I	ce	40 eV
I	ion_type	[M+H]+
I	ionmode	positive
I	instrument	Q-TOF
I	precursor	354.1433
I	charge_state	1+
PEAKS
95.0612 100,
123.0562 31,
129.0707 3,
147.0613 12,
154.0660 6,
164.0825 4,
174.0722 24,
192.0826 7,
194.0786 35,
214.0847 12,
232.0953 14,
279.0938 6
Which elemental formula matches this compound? C17H18F3N3O2. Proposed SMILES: c1cccc(C(F)(F)F)c1C1CC(O)CN1C(=O)Cc1cc(C)[nH]n1.
